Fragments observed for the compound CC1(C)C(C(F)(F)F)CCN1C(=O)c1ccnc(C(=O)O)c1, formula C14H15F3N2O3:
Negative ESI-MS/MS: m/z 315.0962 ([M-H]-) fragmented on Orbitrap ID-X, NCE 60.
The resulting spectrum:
41.9980 [81]
68.9955 [72]
106.0657 [130]
117.0454 [1000]
124.0565 [68]
126.0723 [70]
132.0322 [77]
133.0404 [72]
146.0481 [237]
